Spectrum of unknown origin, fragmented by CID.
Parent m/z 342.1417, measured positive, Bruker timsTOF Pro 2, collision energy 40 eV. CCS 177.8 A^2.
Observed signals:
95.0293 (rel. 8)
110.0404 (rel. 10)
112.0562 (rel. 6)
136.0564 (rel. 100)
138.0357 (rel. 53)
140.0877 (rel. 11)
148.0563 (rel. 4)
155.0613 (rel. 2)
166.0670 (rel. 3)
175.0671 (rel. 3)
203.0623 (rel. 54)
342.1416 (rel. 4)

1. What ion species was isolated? [M+H]+
2. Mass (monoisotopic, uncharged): 341.1340
3. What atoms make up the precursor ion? C19H18F2N3O+
4. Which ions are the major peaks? 203.0623 C11H8FN2O+; 138.0357 C7H5FNO+; 110.0404 C6H5FN+
5. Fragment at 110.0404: C6H5FN+
6. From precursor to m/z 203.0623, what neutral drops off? C8H10FN
7. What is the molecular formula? C19H17F2N3O
8. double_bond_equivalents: 12
9. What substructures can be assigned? amide; benzene ring; pyrazole; aryl fluoride
10. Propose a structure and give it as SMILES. CCN(C(=O)c1cnn(-c2ccccc2F)c1C)c1cccc(F)c1
